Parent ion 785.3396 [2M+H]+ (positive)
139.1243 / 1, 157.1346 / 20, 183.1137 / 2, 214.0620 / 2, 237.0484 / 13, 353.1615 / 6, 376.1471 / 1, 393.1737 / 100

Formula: C19H22F2N4O3
Smiles: NC(=O)CCC1CCCN(C(=O)c2c[nH]nc2-c2cccc(OC(F)F)c2)C1
Instrument: Bruker timsTOF Pro 2
Collision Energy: 40 eV
Ccs: 250.6
